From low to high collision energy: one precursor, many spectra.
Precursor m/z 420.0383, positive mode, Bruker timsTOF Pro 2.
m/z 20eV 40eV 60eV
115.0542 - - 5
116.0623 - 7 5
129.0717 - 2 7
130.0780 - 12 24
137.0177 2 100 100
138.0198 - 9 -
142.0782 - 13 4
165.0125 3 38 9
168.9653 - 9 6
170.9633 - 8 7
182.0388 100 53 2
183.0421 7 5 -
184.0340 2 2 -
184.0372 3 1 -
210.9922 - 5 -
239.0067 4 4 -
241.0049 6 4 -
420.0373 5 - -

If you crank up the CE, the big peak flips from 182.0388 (C7H8N3OS+) to 137.0177 (C6H5N2S+).
What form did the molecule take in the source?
[M+H]+
Formula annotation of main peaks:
182.0388 C7H8N3OS+, 165.0125 C7H5N2OS+, 142.0782 C11H10+, 137.0177 C6H5N2S+, 130.0780 C10H10+
What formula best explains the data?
C18H18BrN3O2S
Top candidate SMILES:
O=C(Cc1cn2ccsc2n1)NC1(c2cccc(Br)c2)CCOCC1
